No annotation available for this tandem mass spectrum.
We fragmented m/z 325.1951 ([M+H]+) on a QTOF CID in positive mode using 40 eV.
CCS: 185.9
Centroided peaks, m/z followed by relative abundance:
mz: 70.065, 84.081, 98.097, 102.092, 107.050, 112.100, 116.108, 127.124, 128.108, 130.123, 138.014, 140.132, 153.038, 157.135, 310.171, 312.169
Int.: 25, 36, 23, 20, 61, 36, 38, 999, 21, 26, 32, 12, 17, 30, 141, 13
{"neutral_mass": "324.1871", "neutral_losses": "CH3 (a methyl radical) to 310.171", "formula": "C17H28N2O2S", "smiles": "CC1CN(Cc2ccc(S(C)=O)cc2)CC(C)N1CCOC", "name": "4-[(4-methanesulfinylphenyl)methyl]-1-(2-methoxyethyl)-2,6-dimethylpiperazine"}
